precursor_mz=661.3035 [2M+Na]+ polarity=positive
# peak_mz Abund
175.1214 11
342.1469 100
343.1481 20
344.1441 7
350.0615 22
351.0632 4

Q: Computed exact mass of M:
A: 319.1566
Q: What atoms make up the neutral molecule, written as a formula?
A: C13H25N3O4S
Q: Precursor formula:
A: C26H50N6NaO8S2+
Q: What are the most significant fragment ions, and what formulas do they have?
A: 175.1214 C9H16N2Na+
Q: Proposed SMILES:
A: O=C(CC1CCCC1)NCCNS(=O)(=O)N1CCOCC1
Q: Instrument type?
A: Bruker timsTOF Pro 2
Q: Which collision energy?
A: 20/40/60 eV combined
Q: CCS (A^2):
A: 252.6
